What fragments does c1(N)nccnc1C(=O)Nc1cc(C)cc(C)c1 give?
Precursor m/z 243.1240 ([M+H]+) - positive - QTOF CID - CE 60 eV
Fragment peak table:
Mass: 94.0405,77.0388,103.0548,79.0547,67.0292,106.0653,107.0736,105.0700,120.0823,209.0813,155.0601,208.0757
Int.: 100,52,19,19,15,15,13,10,6,4,4,4
ann: C4H4N3+,C6H5+,C8H7+,-,-,C7H8N+,C7H9N+,C8H9+,C8H10N+,C12H9N4+,-,C12H8N4+
